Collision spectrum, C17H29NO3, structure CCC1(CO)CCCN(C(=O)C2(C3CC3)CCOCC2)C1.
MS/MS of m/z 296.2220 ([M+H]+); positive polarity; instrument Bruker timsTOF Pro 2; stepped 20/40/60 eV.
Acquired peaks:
mz,intensity
296.2228,100
170.1182,9
144.1389,20
126.1282,16
125.0967,63
107.0857,12
95.0856,25
91.0544,14
81.0700,66
79.0543,41
77.0387,11
67.0543,8
